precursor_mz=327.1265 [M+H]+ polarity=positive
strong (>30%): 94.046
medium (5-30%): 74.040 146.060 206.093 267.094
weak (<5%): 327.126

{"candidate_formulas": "C14H16F2N4O3 (+0.5 ppm), C13H23FO6S (-2.2 ppm), C11H17F3N4O4 (-3.0 ppm), C10H23N4O4PS (+4.5 ppm), C13H20F2O7 (+4.6 ppm); 28 CHNOPSFCl formulas within 5 ppm", "formula": "C14H16F2N4O3", "fragments": "267.094 C13H13F2N2O2+; 206.093 C10H12N3O2+; 146.060 C9H8NO+; 94.046 C3H6F2N+; 74.040 C3H5FN+", "smiles": "NC(CC(F)F)C(=O)Nc1ccc(C2CC(=O)NC(=O)N2)cc1", "instrument": "Orbitrap ID-X", "collision_energy": "20% (normalized)"}
